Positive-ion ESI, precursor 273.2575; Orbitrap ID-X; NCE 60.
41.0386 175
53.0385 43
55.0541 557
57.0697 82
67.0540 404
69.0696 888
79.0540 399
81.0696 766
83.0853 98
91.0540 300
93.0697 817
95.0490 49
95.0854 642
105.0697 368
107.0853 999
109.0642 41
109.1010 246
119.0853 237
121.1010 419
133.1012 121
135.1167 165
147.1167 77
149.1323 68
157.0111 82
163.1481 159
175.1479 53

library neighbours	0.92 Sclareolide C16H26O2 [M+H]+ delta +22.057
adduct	[M+H-2H2O]+
candidate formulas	C20H36O2 (-0.6 ppm), C13H33FN6O (+4.4 ppm)
formula	C20H36O2
precursor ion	C20H33+
fragments	107.0853 C8H11+; 95.0854 C7H11+; 93.0697 C7H9+; 81.0696 C6H9+; 69.0696 C5H9+
class	Prenol lipids / Diterpenoids
np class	Terpenoids > Diterpenoids > Labdane diterpenoids
smiles	C=CC(C)(O)CCC1C(C)(O)CCC2C(C)(C)CCCC21C
name	Sclareol
reported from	Salvia sclarea, Cistus creticus, among others
